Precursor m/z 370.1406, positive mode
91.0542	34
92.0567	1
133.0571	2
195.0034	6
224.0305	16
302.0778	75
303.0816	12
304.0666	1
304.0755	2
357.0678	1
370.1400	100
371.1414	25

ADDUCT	[M+H]+
FORMULA	C17H21F2N3O2S
GROUPS	sulfonamide, benzene ring, pyrazole
SMILES	CC(C1CC1)N(Cc1ccccc1)S(=O)(=O)c1cnn(CC(F)F)c1
INSTRUMENT	Bruker timsTOF Pro 2
COLLISION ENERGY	20 eV
CCS	178.4
